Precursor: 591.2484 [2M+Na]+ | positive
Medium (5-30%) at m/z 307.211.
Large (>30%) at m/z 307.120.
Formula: C12H20N4O2S
Fragments: 307.120 C12H20N4NaO2S+
Rdbe: 5
Smiles: C(C1CCCN1S(=O)(=O)c1ncc[nH]1)N1CCCC1
Instrument: Bruker timsTOF Pro 2
Collision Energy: 20 eV
Ccs: 240.9
